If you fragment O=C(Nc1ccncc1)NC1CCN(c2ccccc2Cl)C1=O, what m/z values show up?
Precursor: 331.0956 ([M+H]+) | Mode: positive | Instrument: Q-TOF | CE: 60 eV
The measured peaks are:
strong (>30%): 121.0409
medium (5-30%): 95.0616 [C5H7N2+] 140.0270 [C7H7ClN+]
weak (<5%): 93.0459
CCS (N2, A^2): 179.2
